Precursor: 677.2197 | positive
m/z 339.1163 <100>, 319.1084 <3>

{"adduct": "[2M+H]+", "formula": "C16H16F2N2O4", "precursor_ion": "C32H33F4N4O8+", "fragments": "319.1084 C16H16FN2O4+", "rdbe": "9", "smiles": "COc1cc(CCNC(=O)c2ccc(=O)[nH]c2)ccc1OC(F)F", "instrument": "Bruker timsTOF Pro 2", "collision_energy": "20 eV", "ccs": "236.7"}
